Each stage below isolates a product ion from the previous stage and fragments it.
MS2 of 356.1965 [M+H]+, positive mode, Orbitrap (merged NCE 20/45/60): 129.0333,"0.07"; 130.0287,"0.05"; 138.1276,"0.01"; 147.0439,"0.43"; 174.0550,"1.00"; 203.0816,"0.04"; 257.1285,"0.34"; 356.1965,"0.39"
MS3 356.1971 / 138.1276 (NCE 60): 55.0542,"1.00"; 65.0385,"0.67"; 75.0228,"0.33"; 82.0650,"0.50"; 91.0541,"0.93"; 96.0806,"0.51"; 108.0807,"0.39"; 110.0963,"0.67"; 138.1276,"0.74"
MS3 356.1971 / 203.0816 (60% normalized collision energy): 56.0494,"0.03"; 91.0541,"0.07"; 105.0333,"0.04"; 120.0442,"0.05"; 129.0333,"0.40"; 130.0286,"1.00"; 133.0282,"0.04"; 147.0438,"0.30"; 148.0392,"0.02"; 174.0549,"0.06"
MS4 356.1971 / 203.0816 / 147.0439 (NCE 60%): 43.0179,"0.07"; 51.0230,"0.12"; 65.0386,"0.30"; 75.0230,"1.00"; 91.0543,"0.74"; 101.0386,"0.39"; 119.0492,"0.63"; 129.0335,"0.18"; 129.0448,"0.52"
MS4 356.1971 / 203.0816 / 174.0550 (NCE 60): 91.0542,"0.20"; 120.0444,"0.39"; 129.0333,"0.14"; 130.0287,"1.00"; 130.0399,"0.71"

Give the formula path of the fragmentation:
C20H26N3O3+, minus C11H10N2O3 gives C9H16N+
C20H26N3O3+, minus C9H15NO gives C11H11N2O2+, minus C2H4N2 gives C9H7O2+
C20H26N3O3+, minus C9H15NO gives C11H11N2O2+, minus CH3N gives C10H8NO2+
{"formula": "C20H25N3O3", "smiles": "O=C1c2ccccc2C(=O)N1CCN1CCCC(N2CCCCC2=O)C1"}
